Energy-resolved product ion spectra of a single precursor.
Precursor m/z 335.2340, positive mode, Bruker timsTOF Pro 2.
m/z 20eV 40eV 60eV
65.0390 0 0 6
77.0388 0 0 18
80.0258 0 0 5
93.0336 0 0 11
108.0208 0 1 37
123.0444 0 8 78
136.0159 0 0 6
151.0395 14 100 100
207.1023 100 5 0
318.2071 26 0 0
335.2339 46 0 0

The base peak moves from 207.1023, C12H15O3+, at the lowest energy to 151.0395, C8H7O3+, at the highest.
{"adduct": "[M+H]+", "fragments": "318.2071 C19H28NO3+, 207.1023 C12H15O3+, 151.0395 C8H7O3+, 123.0444 C7H7O2+, 93.0336 C6H5O+, 77.0388 C6H5+", "formula": "C19H30N2O3", "smiles": "COc1cc(C(=O)N2CCCC(C(C)N)C2)ccc1OCC(C)C"}
